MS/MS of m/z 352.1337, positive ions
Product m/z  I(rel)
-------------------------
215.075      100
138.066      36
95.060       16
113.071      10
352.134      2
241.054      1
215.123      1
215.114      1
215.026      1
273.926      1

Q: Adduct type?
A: [M+H]+
Q: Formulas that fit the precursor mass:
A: C16H19ClFN5O (+0.6 ppm), C15H23ClFNO5 (+4.4 ppm), C15H24Cl2FN3O (-4.6 ppm); 37 CHNOPSFCl formulas within 5 ppm
Q: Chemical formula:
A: C16H19ClFN5O
Q: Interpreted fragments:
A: 215.075 C10H13ClFN2+; 138.066 C6H8N3O+; 113.071 C5H9N2O+; 95.060 C5H7N2+
Q: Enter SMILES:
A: O=C(NCc1cc(C)[nH]n1)N1CCN(c2ccc(F)cc2Cl)CC1
Q: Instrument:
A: Orbitrap ID-X
Q: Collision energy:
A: NCE 20
